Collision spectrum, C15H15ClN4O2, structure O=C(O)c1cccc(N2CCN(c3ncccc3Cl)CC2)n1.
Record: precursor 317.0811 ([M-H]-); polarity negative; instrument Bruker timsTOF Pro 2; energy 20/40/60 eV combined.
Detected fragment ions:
m/z 92.051;8 | 93.046;12 = C5H5N2- | 117.046;3 = C7H5N2- | 119.061;70 = C7H7N2- | 273.092;15 = C14H14ClN4- | 317.081;100 = C15H14ClN4O2-.
CCS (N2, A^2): 185.6
